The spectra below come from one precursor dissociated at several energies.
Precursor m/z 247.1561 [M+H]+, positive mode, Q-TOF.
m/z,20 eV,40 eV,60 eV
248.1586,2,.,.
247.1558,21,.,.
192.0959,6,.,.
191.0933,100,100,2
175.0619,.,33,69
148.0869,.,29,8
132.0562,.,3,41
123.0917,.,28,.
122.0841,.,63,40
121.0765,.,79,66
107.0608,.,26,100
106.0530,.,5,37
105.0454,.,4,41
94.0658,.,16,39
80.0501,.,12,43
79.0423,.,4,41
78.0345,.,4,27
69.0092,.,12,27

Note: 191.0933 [C9H11N4O+] is the top peak at low CE, replaced by 107.0608 [C6H7N2+] once the energy is high.
1. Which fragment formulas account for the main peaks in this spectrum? 191.0933 C9H11N4O+; 175.0619 C8H7N4O+; 123.0917 C7H11N2+; 122.0841 C7H10N2+; 121.0765 C7H9N2+; 107.0608 C6H7N2+; 106.0530 C6H6N2+; 105.0454 C6H5N2+
2. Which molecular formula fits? C13H18N4O
3. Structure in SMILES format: CN(C)c1cncc(-c2nc(C(C)(C)C)no2)c1
